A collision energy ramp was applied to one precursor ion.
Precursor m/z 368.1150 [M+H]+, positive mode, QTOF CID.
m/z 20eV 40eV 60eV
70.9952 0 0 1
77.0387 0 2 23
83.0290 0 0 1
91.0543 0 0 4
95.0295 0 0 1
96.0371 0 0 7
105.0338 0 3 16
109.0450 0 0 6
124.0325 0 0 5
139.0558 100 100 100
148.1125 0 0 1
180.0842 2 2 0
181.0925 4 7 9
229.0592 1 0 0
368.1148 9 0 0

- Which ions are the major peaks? 139.0558 C8H8FO+; 105.0338 C7H5O+; 77.0387 C6H5+
- Give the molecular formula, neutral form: C18H22FNO2S2
- Identify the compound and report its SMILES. O=S(Cc1ccc(OC)c(F)c1)Cc1csc(C2CCCCC2)n1
- Molecule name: 2-cyclohexyl-4-{[(3-fluoro-4-methoxyphenyl)methanesulfinyl]methyl}-1,3-thiazole
